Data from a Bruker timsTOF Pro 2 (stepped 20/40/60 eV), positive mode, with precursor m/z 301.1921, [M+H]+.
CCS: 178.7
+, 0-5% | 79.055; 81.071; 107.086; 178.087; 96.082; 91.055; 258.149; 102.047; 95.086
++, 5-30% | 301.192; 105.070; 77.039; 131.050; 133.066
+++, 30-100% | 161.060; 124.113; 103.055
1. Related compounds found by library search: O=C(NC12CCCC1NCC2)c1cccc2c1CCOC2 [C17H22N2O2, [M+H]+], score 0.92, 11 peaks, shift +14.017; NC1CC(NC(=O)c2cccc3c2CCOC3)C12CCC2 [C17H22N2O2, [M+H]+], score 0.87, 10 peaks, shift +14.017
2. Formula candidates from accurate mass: C17H29ClO2 (-2.6 ppm), C9H26FN6O2P (+3.1 ppm), C18H24N2O2 (+3.5 ppm), C13H22F2N6 (-8.6 ppm), C15H25F5 (-9.4 ppm); 19 CHNOPSFCl formulas within 10 ppm
3. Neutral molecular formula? C18H24N2O2
4. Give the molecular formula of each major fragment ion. 161.060 C10H9O2+; 124.113 C8H14N+; 105.070 C8H9+; 103.055 C8H7+; 77.039 C6H5+
5. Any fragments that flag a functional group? 77.039 = phenyl
6. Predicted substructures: amide; primary amine; benzene ring
7. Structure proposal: C1CC(NC(=O)c2cccc3c2CCOC3)CCC12CC2N
